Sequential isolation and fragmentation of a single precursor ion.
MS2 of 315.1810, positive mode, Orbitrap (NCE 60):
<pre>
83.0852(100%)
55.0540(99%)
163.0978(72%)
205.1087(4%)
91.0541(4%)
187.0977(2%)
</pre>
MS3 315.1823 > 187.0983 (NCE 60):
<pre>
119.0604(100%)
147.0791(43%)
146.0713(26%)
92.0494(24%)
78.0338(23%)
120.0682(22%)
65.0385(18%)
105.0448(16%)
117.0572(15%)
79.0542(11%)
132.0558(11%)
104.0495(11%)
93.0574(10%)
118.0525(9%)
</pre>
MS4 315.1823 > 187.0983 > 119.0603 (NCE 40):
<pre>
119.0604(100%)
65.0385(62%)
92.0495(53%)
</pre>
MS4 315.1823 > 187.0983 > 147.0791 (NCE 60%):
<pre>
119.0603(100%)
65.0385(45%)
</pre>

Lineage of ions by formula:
C17H23N4O2+ -(C7H12O2)-> C10H11N4+ -(C3H4N2)-> C7H7N2+
C17H23N4O2+ -(C7H12O2)-> C10H11N4+ -(C2H2N)-> C8H9N3+
ADDUCT	[M+H]+
FORMULA	C17H22N4O2
SMILES	Cc1cc(C)c(-c2noc(C)n2)c(NC(=O)C2CCCCC2)n1
NAME	N-[4,6-DIMETHYL-3-(5-METHYL-1,2,4-OXADIAZOL-3-YL)PYRIDIN-2-YL]CYCLOHEXANECARBOXAMIDE
